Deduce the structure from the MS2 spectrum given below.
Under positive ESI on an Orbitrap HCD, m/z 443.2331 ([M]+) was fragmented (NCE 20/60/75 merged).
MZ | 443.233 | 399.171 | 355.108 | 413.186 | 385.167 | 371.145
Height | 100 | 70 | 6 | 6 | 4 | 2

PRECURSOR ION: C28H31N2O3+
FRAGMENTS: 413.186 C26H25N2O3+; 399.171 C25H23N2O3+; 385.167 C25H23NO3+
FORMULA: C28H31N2O3+
GROUPS: carboxylic acid, aniline nitrogen, benzene ring
NAME: Rhodamine B cation
SMILES: CCN(CC)c1ccc2c(-c3ccccc3C(=O)O)c3ccc(=[N+](CC)CC)cc-3oc2c1
